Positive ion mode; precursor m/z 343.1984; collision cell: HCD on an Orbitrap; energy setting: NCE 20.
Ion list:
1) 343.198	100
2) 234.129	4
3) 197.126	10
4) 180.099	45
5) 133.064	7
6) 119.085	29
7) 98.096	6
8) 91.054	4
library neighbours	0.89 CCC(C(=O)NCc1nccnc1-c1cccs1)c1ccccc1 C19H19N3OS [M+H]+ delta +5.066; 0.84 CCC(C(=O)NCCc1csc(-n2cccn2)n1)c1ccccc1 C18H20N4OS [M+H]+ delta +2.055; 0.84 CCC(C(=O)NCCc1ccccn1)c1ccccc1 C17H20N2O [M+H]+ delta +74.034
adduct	[M+H]+
formula	C18H25F3N2O
fragments	197.126 C8H16F3N2+, 180.099 C8H13F3N+, 119.085 C9H11+
groups	amide, tertiary amine, benzene ring, piperidine, trifluoromethyl
smiles	CCC(C(=O)NCC1CCN(CC(F)(F)F)CC1)c1ccccc1
